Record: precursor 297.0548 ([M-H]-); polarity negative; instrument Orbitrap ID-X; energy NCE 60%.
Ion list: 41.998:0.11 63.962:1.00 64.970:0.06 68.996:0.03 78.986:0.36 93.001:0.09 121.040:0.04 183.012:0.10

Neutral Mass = 298.0623
Precursor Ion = C12H13N2O5S-
Diagnostic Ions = 41.998 = cyanate
Formula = C12H14N2O5S
Name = 5-[(1,1-dioxo-1lambda6-thian-3-yl)carbamoyl]pyridine-2-carboxylic acid
Smiles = O=C(NC1CCCS(=O)(=O)C1)c1ccc(C(=O)O)nc1
